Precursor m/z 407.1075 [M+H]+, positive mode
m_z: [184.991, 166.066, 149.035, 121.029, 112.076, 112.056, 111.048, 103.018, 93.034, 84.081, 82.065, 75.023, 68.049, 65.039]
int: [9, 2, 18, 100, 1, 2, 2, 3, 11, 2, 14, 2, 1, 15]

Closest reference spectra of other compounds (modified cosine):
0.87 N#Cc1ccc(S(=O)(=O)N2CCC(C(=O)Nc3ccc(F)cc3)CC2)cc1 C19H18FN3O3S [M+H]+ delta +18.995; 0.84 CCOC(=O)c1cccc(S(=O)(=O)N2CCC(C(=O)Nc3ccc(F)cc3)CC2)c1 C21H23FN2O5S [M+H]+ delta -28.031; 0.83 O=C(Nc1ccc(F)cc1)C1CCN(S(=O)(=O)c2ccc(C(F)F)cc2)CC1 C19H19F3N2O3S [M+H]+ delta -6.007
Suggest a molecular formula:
C19H19FN2O5S
Annotation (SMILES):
O=C(O)c1ccc(S(=O)(=O)N2CCC(C(=O)Nc3ccc(F)cc3)CC2)cc1
Instrument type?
Bruker timsTOF Pro 2
Collision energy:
60 eV
CCS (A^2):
193.8
